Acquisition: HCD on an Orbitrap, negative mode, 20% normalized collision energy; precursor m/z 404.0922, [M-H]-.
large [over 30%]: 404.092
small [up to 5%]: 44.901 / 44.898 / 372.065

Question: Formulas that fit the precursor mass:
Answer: C13H18Cl2FN9O (-0.2 ppm), C21H16ClN5O2 (+0.6 ppm), C10H22F2N7O2PS2 (+3.1 ppm); 91 CHNOPSFCl formulas within 5 ppm
Question: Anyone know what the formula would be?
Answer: C21H16ClN5O2
Question: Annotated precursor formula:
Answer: C21H15ClN5O2-
